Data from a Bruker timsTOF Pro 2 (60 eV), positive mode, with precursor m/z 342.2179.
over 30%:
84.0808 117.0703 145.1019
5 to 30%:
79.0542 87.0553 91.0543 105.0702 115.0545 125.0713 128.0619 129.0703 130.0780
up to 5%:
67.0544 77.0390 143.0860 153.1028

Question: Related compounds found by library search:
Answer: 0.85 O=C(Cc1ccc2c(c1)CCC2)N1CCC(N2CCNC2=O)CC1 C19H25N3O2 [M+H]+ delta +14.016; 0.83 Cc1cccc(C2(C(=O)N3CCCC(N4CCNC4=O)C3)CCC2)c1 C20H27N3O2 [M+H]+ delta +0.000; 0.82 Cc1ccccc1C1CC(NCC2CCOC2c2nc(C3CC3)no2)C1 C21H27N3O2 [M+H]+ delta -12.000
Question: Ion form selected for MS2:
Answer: [M+H]+
Question: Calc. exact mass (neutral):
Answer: 341.2103
Question: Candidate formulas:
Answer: C20H27N3O2 (+0.9 ppm), C15H30F3N3S (-1.8 ppm), C18H32NO3P (-4.0 ppm), C13H24FN9O (+5.4 ppm); 28 CHNOPSFCl formulas within 10 ppm
Question: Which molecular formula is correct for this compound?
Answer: C20H27N3O2
Question: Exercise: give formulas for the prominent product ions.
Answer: 145.1019 C11H13+; 130.0780 C10H10+; 125.0713 C6H9N2O+; 117.0703 C9H9+; 115.0545 C9H7+; 105.0702 C8H9+; 91.0543 C7H7+; 84.0808 C5H10N+
Question: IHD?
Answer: 9
Question: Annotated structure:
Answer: O=C(Cc1ccc2c(c1)CCCC2)N1CCC(N2CCNC2=O)CC1
